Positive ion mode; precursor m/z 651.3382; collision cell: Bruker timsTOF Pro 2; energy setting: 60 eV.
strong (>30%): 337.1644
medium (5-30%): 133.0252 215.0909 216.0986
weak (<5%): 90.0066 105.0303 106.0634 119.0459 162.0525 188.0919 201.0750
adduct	[2M+Na]+
formula	C17H22N4O2
precursor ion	C34H44N8NaO4+
fragments	337.1644 C17H22N4NaO2+; 215.0909 C9H12N4NaO+
groups	amide; benzene ring; piperidine
smiles	c1c(C(=O)N2CCC(Oc3c(C)cccc3C)CC2)nnn1C
